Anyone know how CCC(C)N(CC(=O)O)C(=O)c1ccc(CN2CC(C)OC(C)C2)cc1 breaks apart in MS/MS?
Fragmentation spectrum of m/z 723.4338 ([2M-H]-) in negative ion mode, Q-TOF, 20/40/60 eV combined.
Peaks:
204.1400 / 19 [C13H18NO-]
261.1606 / 7 [C15H21N2O2-]
315.2074 / 12 [C19H27N2O2-]
317.2235 / 6 [C19H29N2O2-]
361.2139 / 100 [C20H29N2O4-]
Collision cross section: 275.5
